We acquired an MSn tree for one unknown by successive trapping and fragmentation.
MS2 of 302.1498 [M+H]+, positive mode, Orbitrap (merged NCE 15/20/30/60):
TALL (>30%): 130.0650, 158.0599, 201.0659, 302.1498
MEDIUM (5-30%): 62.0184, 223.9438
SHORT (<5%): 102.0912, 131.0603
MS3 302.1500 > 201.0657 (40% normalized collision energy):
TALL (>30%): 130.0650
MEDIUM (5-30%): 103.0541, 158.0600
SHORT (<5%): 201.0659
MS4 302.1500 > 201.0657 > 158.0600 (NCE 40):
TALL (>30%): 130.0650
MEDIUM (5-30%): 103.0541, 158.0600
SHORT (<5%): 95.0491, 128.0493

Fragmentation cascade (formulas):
C16H20N3O3+ -(C5H11NO)-> C11H9N2O2+ -(CHNO)-> C10H8NO+
1. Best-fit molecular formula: C16H19N3O3
2. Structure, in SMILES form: O=C(NCc1cccnc1-c1ccco1)NC1CCOCC1
